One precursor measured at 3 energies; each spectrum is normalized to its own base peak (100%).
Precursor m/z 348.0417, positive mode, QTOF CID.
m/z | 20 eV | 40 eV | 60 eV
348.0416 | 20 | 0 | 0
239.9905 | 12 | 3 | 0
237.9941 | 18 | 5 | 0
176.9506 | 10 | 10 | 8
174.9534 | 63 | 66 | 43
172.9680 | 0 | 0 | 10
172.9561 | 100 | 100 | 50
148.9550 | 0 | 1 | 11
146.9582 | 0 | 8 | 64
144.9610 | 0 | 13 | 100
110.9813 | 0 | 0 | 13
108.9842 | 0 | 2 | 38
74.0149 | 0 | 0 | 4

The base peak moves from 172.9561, C7H3Cl2O+, at the lowest energy to 144.9610, C6H3Cl2+, at the highest.
1. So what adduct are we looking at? [M+H]+
2. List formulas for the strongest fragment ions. 237.9941 C10H6Cl2N3+; 172.9561 C7H3Cl2O+; 144.9610 C6H3Cl2+; 108.9842 C6H2Cl+
3. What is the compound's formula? C15H11Cl2N5O
4. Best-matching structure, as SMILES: Cc1ccc(-n2nccc2NC(=O)c2ccc(Cl)cc2Cl)nn1
